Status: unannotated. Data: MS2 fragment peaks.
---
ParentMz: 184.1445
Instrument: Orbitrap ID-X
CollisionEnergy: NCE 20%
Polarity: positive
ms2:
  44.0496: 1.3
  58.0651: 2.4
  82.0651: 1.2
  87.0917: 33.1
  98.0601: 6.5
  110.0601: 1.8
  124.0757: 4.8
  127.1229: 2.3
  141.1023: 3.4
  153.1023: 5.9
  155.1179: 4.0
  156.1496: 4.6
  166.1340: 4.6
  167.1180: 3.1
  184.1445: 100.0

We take [M+H]+, so the intact neutral weighs 184.1445 - 1.0073 = 183.1372 Da.
Only C9H17N3O satisfies the 5 ppm criterion, deviating by +0.3 ppm (RDBE 3).
Breaking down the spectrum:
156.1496 C8H18N3+, loss of carbon monoxide (CO)
153.1023 C8H13N2O+, loss of methylamine (CH5N)
124.0757 C7H10NO+, loss of C2H8N2
98.0601 C5H8NO+, loss of C4H10N2
87.0917 C4H11N2+, loss of C5H7NO
Bond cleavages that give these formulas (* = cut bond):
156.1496 *NCCN(C)C1(*)CCNCC1
With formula C9H17N3O, the structure that explains the spectrum is CN1CCNC(=O)C12CCNCC2.
